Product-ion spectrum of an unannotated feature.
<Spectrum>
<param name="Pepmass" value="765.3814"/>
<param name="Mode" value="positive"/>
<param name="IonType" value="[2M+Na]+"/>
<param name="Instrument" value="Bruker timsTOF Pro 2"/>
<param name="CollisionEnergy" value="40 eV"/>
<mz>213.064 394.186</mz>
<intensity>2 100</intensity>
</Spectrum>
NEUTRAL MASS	371.1957
PRECURSOR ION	C38H50N10NaO6+
FORMULA	C19H25N5O3
RDBE	10
GROUPS	amide, urea, benzene ring, pyrrolidine
SMILES	CC(C)c1nc(C2CCCN2C(=O)NCCNC(=O)c2ccccc2)no1
